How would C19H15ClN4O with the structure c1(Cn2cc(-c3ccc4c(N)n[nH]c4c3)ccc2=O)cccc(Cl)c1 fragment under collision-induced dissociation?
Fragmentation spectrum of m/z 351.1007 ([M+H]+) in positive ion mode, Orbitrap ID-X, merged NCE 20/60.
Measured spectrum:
125.015 / 0.40
155.060 / 0.03
170.071 / 0.05
171.079 / 0.23
172.074 / 0.03
184.087 / 0.05
197.082 / 0.42
198.090 / 0.72
199.074 / 0.03
225.077 / 0.08
226.085 / 0.21
351.101 / 1.00
